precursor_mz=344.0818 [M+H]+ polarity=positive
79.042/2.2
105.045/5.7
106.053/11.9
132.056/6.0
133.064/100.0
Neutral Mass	343.0739
Candidate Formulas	C9H18ClF4N3O2S (+0.2 ppm), C15H10F5N3O (+0.4 ppm), C15H13N5O3S (+1.8 ppm), C14H18ClN3O3S (-3.5 ppm), C13H10FN9S (-5.4 ppm); 94 CHNOPSFCl formulas within 10 ppm
Formula	C15H13N5O3S
Precursor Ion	C15H14N5O3S+
Fragments	132.056 C7H6N3+, 106.053 C6H6N2+, 105.045 C6H5N2+
Smiles	CCc1noc2ncc(S(=O)(=O)Nc3cccc4[nH]ncc34)cc12
Instrument	Bruker timsTOF Pro 2
Collision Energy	40 eV
Ccs	185.8
